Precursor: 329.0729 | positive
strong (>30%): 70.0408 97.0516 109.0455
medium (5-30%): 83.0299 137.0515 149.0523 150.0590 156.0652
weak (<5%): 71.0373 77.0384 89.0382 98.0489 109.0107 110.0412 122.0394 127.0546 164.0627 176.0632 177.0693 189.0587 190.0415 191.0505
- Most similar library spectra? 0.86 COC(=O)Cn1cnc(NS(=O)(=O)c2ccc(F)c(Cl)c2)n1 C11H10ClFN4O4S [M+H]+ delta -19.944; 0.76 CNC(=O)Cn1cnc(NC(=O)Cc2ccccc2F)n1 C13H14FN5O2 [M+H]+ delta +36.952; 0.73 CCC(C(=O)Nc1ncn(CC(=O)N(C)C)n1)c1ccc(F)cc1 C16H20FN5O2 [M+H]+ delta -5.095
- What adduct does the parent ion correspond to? [M+H]+
- Neutral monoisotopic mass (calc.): 328.0642
- Formula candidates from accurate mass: C12H13FN4O4S (+4.5 ppm), C13H6F2N8O (+7.2 ppm), C13H14F2N4S2 (+8.6 ppm), C13H14FN2O5P (+9.7 ppm); 96 CHNOPSFCl formulas within 10 ppm
- Write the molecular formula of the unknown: C12H13FN4O4S
- Identify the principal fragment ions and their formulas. 109.0455 C7H6F+; 70.0408 C2H4N3+
- Annotated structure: COC(=O)Cn1cnc(NS(=O)(=O)c2cc(C)cc(F)c2)n1
- Which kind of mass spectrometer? Bruker timsTOF Pro 2
- Which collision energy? 60 eV
